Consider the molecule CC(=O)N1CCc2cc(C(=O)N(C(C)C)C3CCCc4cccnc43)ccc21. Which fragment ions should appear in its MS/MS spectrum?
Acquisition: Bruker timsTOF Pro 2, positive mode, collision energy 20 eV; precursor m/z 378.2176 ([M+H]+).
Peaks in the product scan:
(132.0813) 576
(146.0608) 38
(188.0712) 999
(247.1448) 198
(378.2186) 116
CCS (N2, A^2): 197.8
